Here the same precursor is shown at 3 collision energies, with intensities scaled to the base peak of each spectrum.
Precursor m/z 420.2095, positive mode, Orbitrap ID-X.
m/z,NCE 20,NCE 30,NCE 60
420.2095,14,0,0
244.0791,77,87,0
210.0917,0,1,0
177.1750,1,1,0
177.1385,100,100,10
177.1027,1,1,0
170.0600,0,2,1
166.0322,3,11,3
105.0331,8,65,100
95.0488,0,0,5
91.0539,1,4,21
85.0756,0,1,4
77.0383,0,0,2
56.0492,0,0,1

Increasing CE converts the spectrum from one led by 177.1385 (C11H17N2+) to one led by 105.0331 (C7H5O+).
{"adduct": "[M+H]+", "fragments": "244.0791 C14H14NOS+, 177.1385 C11H17N2+, 166.0322 C8H8NOS+, 105.0331 C7H5O+, 91.0539 C7H7+", "formula": "C25H29N3OS", "smiles": "CCc1cc(CN2CCN(Cc3ccccc3)CC2)c(NC(=O)c2ccccc2)s1"}
